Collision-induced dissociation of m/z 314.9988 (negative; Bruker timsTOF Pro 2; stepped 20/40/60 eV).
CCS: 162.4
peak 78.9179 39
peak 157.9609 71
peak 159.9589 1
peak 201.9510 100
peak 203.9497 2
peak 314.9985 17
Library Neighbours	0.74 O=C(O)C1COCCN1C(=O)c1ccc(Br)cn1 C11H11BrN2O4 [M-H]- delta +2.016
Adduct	[M-H]-
Formula	C11H13BrN2O4
Diagnostic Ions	78.9179 = bromide
Name	4-(4-bromo-1-methyl-1H-pyrrole-2-carbonyl)morpholine-3-carboxylic acid
Smiles	Cn1cc(Br)cc1C(=O)N1CCOCC1C(=O)O
